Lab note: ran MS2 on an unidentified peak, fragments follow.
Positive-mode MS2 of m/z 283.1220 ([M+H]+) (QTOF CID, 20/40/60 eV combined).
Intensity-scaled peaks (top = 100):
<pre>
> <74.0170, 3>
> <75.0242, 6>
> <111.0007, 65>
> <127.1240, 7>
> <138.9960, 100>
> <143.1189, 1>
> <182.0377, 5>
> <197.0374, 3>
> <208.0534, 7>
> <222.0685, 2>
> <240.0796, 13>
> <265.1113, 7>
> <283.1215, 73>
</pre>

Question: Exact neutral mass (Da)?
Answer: 282.1135
Question: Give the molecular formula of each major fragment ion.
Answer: 265.1113 C14H18ClN2O+, 240.0796 C12H15ClNO2+, 208.0534 C11H11ClNO+, 138.9960 C7H4ClO+, 111.0007 C6H4Cl+
Question: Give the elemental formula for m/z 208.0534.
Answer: C11H11ClNO+
Question: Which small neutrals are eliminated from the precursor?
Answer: H2O (water) to 265.1113
Question: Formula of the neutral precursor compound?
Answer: C14H19ClN2O2
Question: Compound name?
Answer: 1-[4-(4-chlorobenzoyl)piperazin-1-yl]propan-2-ol
Question: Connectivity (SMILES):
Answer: CC(O)CN1CCN(C(=O)c2ccc(Cl)cc2)CC1
